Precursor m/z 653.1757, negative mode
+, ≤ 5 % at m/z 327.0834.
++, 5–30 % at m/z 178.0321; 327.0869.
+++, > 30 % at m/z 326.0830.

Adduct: [2M-H]-
Formula: C18H14FNO4
Fragments: 326.0830 C18H13FNO4-
Instrument: Bruker timsTOF Pro 2
Collision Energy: 20 eV
Ccs: 243.4
